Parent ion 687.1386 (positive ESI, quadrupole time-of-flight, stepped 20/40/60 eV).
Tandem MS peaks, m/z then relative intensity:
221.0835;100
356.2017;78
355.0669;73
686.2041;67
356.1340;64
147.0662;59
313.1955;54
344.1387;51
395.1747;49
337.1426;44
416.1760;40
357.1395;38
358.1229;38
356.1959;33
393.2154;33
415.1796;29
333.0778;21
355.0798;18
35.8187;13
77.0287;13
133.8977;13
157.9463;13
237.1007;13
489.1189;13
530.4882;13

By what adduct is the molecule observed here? [2M+Na]+
Which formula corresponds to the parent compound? C15H13FN4O2S
Compound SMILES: Cc1ccc(F)c(S(=O)(=O)Nc2cccnc2-n2cccn2)c1
